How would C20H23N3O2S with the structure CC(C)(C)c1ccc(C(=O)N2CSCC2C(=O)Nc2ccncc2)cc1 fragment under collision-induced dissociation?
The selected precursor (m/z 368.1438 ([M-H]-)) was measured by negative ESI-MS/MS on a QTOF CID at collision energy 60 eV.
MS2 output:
[84.9755,100](C3HOS-)  [93.0463,98](C5H5N2-)  [237.1043,21]  [253.1356,21]
[172.1127,18](C12H14N-)  [202.1246,18]  [133.1013,16](C10H13-)  [193.0692,16]
[175.1129,15](C12H15O-)  [156.0809,11]  [220.0806,6](C12H14NOS-)  [204.0487,6](C11H10NOS-)
[117.0447,5](C7H5N2-)  [179.0279,5](C8H7N2OS-)  [238.1127,4]  [157.0883,4](C11H11N-)
CCS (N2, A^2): 194.9
